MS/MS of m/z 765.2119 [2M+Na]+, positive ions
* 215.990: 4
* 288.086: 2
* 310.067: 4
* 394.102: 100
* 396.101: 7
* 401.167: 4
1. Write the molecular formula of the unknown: C16H19F2N3O3S
2. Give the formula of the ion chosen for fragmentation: C32H38F4N6NaO6S2+
3. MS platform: Bruker timsTOF Pro 2
4. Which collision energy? 20/40/60 eV combined
5. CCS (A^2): 258.6
